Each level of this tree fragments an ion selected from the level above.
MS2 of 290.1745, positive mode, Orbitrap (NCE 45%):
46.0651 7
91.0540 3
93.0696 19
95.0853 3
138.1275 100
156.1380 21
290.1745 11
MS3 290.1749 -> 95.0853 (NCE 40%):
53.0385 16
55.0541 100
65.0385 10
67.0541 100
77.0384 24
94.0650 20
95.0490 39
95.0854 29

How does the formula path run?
C17H24NO3+ -(C10H13NO3)-> C7H11+
- What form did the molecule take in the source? [M]+
- MolecularFormula: C17H24NO3+
- Library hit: Methylhomatropine
- Any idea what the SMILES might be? C[N+]1(C)C2CCC1CC(OC(=O)C(O)c1ccccc1)C2
